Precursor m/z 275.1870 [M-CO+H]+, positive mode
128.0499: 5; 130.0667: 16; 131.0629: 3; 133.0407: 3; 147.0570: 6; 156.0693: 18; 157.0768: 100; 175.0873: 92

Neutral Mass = 302.1743
Candidate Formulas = C16H22N4O2 (+1.2 ppm), C16H30OS2 (+2.7 ppm), C14H27N2O3P (-4.3 ppm); 16 CHNOPSFCl formulas within 10 ppm
Formula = C16H22N4O2
Fragments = 175.0873 C10H11N2O+, 157.0768 C10H9N2+, 156.0693 C10H8N2+, 147.0570 C8H7N2O+, 133.0407 C7H5N2O+, 130.0667 C9H8N+, 128.0499 C9H6N+
Rdbe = 8
Groups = tertiary amine; pyridine; pyrrolidine
Smiles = CN(C)Cc1cc(OC2CCN(Cc3cocn3)C2)ccn1
Instrument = Bruker timsTOF Pro 2
Collision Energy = 40 eV
Ccs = 168.5
